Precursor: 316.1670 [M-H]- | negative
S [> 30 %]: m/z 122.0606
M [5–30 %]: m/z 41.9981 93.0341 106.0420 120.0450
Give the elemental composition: C17H23N3O3
What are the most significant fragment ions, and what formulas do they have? 122.0606 C7H8NO-; 120.0450 C7H6NO-; 41.9981 CNO-
Any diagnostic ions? 41.9981 = cyanate
Annotated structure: O=C(NCc1cccc(O)c1)NC1CCN(C(=O)C2CC2)CC1
Instrument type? Orbitrap ID-X
CE: NCE 60%
